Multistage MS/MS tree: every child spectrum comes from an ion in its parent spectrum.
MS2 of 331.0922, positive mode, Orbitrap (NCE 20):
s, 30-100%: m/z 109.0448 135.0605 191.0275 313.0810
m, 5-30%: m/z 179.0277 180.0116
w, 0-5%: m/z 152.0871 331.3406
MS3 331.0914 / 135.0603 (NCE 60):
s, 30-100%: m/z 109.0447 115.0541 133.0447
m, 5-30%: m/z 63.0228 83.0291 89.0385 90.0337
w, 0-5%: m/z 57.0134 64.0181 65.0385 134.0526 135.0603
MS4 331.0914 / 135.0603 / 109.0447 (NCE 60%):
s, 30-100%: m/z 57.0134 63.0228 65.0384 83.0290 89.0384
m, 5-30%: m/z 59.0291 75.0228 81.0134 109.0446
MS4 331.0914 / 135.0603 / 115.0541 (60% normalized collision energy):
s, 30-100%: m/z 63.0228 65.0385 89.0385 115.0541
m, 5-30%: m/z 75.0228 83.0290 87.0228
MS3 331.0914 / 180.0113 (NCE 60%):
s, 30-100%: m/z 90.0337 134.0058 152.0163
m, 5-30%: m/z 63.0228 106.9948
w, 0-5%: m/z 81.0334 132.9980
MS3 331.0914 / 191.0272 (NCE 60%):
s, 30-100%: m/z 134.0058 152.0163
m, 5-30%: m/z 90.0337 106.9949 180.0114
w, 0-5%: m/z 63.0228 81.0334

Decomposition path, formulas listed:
C17H16FN2O2S+, minus C8H8N2O2S gives C9H8F+, minus C2H2 gives C7H6F+
C17H16FN2O2S+, minus C8H8N2O2S gives C9H8F+, minus FH gives C9H7+
C17H16FN2O2S+, minus C8H9FO gives C9H7N2OS+
Ion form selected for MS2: [M+H]+
Formula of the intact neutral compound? C17H15FN2O2S
Structure, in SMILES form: O=C(NCC(CO)c1ccc(F)cc1)c1nsc2ccccc12
